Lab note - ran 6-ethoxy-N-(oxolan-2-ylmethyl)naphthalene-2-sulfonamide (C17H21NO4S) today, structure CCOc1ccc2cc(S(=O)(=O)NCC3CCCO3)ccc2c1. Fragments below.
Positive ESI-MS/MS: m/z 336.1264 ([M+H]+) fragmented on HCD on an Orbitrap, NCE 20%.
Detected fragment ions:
56.0494 ... 7, 67.0540 ... 6, 84.0806 ... 100, 85.0647 ... 3, 100.0756 ... 3, 147.0440 ... 4, 171.0805 ... 14, 187.0754 ... 14, 189.0910 ... 5, 199.0867 ... 14, 235.0425 ... 41, 336.1236 ... 7
